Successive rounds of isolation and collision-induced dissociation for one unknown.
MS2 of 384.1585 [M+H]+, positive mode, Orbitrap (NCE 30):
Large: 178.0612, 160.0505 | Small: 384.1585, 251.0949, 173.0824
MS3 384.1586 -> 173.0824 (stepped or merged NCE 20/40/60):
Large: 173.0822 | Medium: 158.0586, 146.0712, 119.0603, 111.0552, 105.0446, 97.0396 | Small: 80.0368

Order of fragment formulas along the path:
C20H23ClN5O+ -(C11H14ClNO)-> C9H9N4+
1. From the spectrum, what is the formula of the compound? C20H22ClN5O
2. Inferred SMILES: Cc1ccc(Cl)cc1N1CCC(CNC(=O)c2c(C)nn3cccnc23)C1
